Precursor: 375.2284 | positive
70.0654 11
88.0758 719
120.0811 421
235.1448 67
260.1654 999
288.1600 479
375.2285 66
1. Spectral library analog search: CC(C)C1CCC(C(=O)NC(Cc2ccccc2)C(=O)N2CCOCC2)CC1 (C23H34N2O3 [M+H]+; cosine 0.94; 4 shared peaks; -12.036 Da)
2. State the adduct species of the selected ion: [M+H]+
3. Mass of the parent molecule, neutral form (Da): 374.2206
4. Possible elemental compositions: C16H33F3N2O2S (-1.0 ppm), C12H32FN6O4P (+1.2 ppm), C21H30N2O4 (+1.5 ppm); 42 CHNOPSFCl formulas within 10 ppm
5. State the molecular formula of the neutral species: C21H30N2O4
6. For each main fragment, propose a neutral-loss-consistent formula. 288.1600 C17H22NO3+; 260.1654 C16H22NO2+; 235.1448 C13H19N2O2+; 120.0811 C8H10N+; 88.0758 C4H10NO+
7. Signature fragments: 120.0811 = phenylalanine immonium
8. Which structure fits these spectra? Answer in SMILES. O=C(NC(Cc1ccccc1)C(=O)N1CCOCC1)C(O)C1CCCCC1
9. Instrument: Bruker timsTOF Pro 2
10. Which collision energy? 20 eV
11. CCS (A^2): 193.2
